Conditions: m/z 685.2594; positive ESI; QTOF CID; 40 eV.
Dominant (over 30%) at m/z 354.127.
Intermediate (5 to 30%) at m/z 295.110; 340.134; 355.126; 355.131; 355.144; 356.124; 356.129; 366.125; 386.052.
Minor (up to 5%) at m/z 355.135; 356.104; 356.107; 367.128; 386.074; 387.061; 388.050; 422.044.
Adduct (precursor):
[2M+Na]+
Molecular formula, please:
C17H21N3O2S
